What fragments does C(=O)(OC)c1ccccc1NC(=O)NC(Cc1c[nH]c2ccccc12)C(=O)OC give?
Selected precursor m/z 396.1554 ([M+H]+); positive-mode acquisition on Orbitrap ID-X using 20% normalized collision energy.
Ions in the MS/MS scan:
n,mz,rel_int (%),Annotation
1,245.0919,22,C13H13N2O3+
2,219.1129,9,C12H15N2O2+
3,202.0862,20,C12H12NO2+
4,185.0710,7,C11H9N2O+
5,159.0917,2,C10H11N2+
6,152.0706,100,C8H10NO2+
7,120.0444,65,C7H6NO+
